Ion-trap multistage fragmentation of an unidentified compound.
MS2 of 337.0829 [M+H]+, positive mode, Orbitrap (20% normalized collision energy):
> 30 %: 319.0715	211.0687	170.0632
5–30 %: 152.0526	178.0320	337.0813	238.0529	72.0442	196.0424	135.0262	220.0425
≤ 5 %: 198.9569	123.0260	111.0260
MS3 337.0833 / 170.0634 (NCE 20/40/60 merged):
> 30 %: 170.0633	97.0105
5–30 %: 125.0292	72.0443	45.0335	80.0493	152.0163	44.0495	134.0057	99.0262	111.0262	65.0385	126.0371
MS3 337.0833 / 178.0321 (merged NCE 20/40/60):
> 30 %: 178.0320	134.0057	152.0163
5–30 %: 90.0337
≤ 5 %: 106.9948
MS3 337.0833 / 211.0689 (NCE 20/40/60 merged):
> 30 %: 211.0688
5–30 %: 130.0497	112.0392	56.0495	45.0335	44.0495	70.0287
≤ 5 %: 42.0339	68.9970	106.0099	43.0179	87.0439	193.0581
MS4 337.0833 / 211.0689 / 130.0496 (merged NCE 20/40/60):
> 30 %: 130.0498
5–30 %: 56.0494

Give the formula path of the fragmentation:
C13H16F3N2O3S+, minus C5H4F3NO2 gives C8H12NOS+
C13H16F3N2O3S+, minus C4H8F3NO2 gives C9H8NOS+
C13H16F3N2O3S+, minus C6H6OS gives C7H10F3N2O2+
Formula: C13H15F3N2O3S
Name: 3-oxo-3-[2-(thiophen-2-yl)morpholin-4-yl]-N-(2,2,2-trifluoroethyl)propanamide
Smiles: O=C(CC(=O)N1CCOC(c2cccs2)C1)NCC(F)(F)F
